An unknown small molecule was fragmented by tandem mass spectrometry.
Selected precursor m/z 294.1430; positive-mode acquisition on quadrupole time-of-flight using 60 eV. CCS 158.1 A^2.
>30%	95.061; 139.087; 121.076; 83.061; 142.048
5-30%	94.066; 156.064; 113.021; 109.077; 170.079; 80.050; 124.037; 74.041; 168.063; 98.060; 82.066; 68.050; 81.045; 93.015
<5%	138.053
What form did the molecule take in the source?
[M+H]+
Molecular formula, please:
C12H18F3N3O2
Any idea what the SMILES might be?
Cc1cnn(CC2CN(CC(O)C(F)(F)F)CCO2)c1
